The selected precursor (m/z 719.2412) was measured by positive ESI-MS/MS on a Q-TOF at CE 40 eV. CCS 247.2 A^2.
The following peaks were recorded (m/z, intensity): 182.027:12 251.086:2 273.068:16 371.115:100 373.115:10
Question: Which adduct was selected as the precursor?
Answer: [2M+Na]+
Question: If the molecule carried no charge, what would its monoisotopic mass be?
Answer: 348.1256
Question: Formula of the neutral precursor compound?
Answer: C16H20N4O3S
Question: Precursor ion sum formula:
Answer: C32H40N8NaO6S2+
Question: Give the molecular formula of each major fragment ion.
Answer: 182.027 C8H8NO2S+
Question: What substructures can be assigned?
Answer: amide; pyrrolidine; thiophene
Question: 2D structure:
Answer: CCc1nc(C2CCCN2C(=O)c2ccc(CNC(C)=O)s2)no1
